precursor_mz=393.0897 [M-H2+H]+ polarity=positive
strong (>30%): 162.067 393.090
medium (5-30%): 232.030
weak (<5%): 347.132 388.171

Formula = C18H20Cl2N4O2
Name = N-[1-(cyclopropylmethyl)-1H-pyrazol-4-yl]-2-(3,4-dichlorophenyl)morpholine-4-carboxamide
Smiles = O=C(Nc1cnn(CC2CC2)c1)N1CCOC(c2ccc(Cl)c(Cl)c2)C1
Instrument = Bruker timsTOF Pro 2
Collision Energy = 20 eV
Ccs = 190.0
